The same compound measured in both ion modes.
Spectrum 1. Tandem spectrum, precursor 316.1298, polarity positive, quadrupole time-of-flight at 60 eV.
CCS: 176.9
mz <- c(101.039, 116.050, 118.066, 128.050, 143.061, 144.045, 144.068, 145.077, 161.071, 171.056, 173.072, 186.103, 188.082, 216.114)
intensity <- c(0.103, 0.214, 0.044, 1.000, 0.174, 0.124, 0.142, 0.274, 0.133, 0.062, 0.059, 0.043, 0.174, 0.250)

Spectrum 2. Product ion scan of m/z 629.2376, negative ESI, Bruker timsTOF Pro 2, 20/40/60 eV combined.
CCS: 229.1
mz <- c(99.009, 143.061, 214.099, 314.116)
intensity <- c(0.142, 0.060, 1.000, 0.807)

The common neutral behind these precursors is 315.1225 from 316.1298 as [M+H]+, 315.1224 from 629.2376 as [2M-H]-.
- Predicted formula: C16H17N3O4
- Peak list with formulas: from the [M+H]+ precursor, 216.114 C12H14N3O+; 188.082 C10H10N3O+; 145.077 C9H9N2+; 143.061 C9H7N2+; 128.050 C9H6N+
- Can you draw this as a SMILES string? CCNC(=O)c1cc(NC(=O)CCC(=O)O)nc2ccccc12
